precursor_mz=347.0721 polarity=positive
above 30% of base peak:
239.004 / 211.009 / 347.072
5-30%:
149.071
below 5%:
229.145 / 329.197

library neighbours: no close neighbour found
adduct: [M+H]+
neutral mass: 346.0655
formula: C16H15ClN4OS
precursor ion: C16H16ClN4OS+
smiles: CN(CC(=O)NCc1ccncc1)c1nc2c(Cl)cccc2s1
instrument: Orbitrap ID-X
collision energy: NCE 20%
